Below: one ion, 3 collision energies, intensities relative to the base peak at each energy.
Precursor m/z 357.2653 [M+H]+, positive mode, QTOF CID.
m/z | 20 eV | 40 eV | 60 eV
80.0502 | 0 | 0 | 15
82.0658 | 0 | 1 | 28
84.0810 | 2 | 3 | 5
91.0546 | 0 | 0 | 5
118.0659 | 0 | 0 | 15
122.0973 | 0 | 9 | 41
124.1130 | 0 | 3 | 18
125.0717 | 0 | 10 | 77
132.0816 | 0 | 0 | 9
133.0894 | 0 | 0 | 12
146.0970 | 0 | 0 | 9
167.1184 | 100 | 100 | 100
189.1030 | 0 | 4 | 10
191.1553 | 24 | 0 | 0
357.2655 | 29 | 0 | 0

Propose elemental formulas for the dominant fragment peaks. 191.1553 C12H19N2+, 189.1030 C11H13N2O+, 167.1184 C9H15N2O+, 133.0894 C9H11N+, 125.0717 C6H9N2O+, 124.1130 C8H14N+, 122.0973 C8H12N+, 118.0659 C8H8N+
Give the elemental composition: C21H32N4O
Putative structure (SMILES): Cc1cccc(NC2CCN(C(=O)NCC3CCN(C4CC4)C3)CC2)c1
